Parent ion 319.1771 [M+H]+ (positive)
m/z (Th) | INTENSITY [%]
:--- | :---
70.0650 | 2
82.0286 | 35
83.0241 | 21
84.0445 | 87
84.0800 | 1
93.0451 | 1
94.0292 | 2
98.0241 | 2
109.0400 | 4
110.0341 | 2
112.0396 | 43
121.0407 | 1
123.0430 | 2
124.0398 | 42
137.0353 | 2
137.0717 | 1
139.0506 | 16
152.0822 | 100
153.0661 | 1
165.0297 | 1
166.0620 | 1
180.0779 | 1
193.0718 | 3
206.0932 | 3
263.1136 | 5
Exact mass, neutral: 318.1692
What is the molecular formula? C16H22N4O3
Formula, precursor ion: C16H23N4O3+
Peaks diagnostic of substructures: 70.0650 = pyrrolinium (proline/pyrrolidine immonium)
Translate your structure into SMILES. C(C)Cc1nc(-c2noc(C3CC(=O)N(C(C)(C)C)C3)n2)co1
Which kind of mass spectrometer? Bruker timsTOF Pro 2
Collision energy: 40 eV
CCS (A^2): 182.1
